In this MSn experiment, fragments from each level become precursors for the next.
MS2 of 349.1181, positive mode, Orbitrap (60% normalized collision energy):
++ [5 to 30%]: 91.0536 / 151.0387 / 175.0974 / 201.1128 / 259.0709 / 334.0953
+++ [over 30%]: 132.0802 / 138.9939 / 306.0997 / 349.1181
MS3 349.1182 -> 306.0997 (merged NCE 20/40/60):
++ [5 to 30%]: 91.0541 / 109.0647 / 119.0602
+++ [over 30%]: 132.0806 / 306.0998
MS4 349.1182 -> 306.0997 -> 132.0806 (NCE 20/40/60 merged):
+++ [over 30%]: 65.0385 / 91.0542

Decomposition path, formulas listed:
C20H17N2O4+ -(C2H3O)-> C18H14N2O3+
Adduct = [M+H]+
Formula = C20H16N2O4
Smiles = COc1ccc2c(=O)c3c(=O)n(-c4ccc(C)cc4)c(C)nc3oc2c1
